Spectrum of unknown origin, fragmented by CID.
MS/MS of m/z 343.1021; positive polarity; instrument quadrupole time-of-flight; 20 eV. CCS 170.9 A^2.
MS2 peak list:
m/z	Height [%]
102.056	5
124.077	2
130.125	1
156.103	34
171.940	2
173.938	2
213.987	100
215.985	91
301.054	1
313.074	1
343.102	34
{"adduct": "[M+H]+", "formula": "C15H23BrN2O2", "smiles": "COCC1CCCN(C(=O)c2cc(Br)cn2C(C)C)C1", "name": "1-[4-bromo-1-(propan-2-yl)-1H-pyrrole-2-carbonyl]-3-(methoxymethyl)piperidine"}
